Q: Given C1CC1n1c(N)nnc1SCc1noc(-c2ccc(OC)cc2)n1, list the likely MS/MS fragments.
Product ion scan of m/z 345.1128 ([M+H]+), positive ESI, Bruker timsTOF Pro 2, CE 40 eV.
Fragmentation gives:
135.045 ... 100
134.061 ... 38
157.055 ... 24 [C5H9N4S+]
141.024 ... 9 [C4H5N4S+]
77.039 ... 7 [C6H5+]
107.050 ... 7 [C7H7O+]
123.067 ... 6 [C5H7N4+]
116.015 ... 6
191.082 ... 6 [C10H11N2O2+]
117.023 ... 4 [C2H5N4S+]
159.068 ... 4
125.082 ... 2 [C5H9N4+]
Collision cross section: 181.9
